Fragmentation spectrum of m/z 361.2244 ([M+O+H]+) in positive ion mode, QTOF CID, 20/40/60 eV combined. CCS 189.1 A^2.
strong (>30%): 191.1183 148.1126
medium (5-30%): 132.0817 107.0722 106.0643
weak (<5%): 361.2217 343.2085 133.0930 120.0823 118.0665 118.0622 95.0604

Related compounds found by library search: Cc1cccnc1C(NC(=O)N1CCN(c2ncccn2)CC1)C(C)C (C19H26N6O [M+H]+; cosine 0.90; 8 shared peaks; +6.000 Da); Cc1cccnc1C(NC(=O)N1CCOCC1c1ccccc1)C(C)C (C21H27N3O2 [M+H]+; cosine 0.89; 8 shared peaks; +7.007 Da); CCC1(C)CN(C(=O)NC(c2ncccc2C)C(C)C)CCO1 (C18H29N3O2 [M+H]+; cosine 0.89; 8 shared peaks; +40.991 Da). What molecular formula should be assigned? C19H28N4O2. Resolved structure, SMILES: Cc1cccnc1C(NC(=O)N1CC(=O)NC2CCCCC21)C(C)C.
